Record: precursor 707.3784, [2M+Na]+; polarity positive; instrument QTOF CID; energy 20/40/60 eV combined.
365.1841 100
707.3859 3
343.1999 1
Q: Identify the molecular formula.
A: C20H26N2O3
